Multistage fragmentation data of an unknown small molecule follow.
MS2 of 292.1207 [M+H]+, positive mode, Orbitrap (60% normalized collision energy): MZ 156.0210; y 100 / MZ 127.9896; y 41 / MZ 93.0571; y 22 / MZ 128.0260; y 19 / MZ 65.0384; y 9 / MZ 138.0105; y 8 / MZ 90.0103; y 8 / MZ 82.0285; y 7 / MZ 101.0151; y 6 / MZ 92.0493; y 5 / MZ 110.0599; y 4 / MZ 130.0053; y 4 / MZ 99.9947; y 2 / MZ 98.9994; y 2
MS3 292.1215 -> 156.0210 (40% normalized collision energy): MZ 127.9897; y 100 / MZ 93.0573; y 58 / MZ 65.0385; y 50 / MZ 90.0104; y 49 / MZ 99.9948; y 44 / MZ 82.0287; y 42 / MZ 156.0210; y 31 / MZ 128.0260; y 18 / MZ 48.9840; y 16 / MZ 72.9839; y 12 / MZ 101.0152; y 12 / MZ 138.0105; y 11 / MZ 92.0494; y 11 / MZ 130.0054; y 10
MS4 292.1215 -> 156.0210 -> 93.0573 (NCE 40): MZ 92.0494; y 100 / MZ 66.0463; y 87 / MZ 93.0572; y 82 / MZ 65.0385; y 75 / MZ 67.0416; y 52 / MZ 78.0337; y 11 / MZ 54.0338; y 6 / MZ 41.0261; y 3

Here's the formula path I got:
C15H19ClN3O+ -(C8H12N2)-> C7H7ClNO+ -(CClO)-> C6H7N+
Q: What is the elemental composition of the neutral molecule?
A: C15H18ClN3O
Q: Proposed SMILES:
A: CCn1cc(Cl)cc1C(=O)NCC(N)c1ccccc1
